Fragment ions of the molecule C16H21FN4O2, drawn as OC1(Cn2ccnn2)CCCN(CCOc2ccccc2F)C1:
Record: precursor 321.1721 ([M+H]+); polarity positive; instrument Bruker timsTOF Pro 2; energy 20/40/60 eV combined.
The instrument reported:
80.050 0.05
82.065 0.12
94.066 0.11
95.074 0.21
96.081 0.09
108.082 0.11
109.046 0.05
110.097 0.18
112.077 0.05
122.097 0.10
123.105 0.13
124.112 0.07
139.056 0.08
168.083 0.06
182.099 0.11
222.129 0.07
234.129 0.42
236.145 0.13
252.140 0.23
321.173 1.00
CCS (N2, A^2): 170.5
